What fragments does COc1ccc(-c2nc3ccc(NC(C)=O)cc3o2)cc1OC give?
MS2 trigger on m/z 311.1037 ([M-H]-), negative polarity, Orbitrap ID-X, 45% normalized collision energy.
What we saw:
strong (>30%): 266.0331 281.0567 [C15H9N2O4-]
medium (5-30%): 296.0805 [C16H12N2O4-]
weak (<5%): 44.9978 254.0710 [C14H10N2O3-]
